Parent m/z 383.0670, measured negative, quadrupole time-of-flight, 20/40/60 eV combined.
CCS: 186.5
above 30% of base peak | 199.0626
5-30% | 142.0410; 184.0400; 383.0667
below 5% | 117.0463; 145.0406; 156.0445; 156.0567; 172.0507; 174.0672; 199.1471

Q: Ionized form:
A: [M-H]-
Q: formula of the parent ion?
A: C17H12ClN6O3-
Q: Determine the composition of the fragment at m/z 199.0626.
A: C10H7N4O-
Q: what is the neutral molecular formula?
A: C17H13ClN6O3
Q: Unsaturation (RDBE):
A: 14
Q: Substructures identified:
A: aniline nitrogen; nitro; benzene ring; pyrimidine; aryl chloride
Q: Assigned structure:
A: Cn1c(=O)c2ccccc2n2c(CNc3ccc(Cl)c([N+](=O)[O-])c3)nnc12
